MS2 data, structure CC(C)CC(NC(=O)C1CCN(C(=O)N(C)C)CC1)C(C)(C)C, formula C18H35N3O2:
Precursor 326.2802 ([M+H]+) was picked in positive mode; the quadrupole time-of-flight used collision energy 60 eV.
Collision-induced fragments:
112.0767 <100>; 72.0448 <95>; 67.0547 <58>; 69.0704 <29>; 110.0609 <26>; 84.0814 <24>; 94.0659 <13>; 71.0856 <12>
